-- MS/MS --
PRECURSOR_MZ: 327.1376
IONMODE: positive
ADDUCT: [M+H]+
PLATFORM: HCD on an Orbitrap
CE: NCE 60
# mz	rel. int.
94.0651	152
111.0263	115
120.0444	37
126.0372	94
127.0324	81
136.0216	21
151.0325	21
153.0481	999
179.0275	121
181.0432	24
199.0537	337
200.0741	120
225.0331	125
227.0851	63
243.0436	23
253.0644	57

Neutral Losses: C5H8O2 (a Boc group, as isobutene + CO2) to 227.0851
Formula: C15H22N2O4S
Smiles: CCOC(=O)C1CCc2nc(NC(=O)OC(C)(C)C)sc2C1
